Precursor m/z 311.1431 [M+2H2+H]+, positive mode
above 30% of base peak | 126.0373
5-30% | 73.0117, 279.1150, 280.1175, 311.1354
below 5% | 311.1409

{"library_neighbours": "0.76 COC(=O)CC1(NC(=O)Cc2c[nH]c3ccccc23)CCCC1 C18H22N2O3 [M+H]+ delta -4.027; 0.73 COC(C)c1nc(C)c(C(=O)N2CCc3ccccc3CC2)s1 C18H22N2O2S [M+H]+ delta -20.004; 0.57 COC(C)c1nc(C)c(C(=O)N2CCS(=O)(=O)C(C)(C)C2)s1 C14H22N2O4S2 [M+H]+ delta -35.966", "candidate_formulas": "C15H15F5O (+0.7 ppm), C15H18N2O3S (+2.3 ppm), C12H17ClF2N4O (-4.5 ppm), C8H18F3N4O3P (-7.6 ppm); 51 CHNOPSFCl formulas within 10 ppm", "formula": "C15H18N2O3S", "smiles": "CCOc1ccc(C(=O)NC(CO)Cc2cncs2)cc1", "instrument": "Bruker timsTOF Pro 2", "collision_energy": "20/40/60 eV combined", "ccs": "177.3"}
